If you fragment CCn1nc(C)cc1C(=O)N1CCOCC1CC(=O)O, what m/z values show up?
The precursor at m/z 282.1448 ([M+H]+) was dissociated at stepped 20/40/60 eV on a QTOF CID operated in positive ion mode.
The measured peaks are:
msms = [(86.060, 9, "C4H8NO+"), (109.040, 100, "C5H5N2O+"), (111.092, 2, "C6H11N2+"), (130.051, 7, "C5H8NO3+"), (137.072, 40, "C7H9N2O+"), (146.082, 2, "C6H12NO3+"), (155.082, 3), (194.093, 10, "C9H12N3O2+"), (222.123, 6, "C11H16N3O2+"), (282.145, 71, "C13H20N3O4+")]
Collision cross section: 162.5
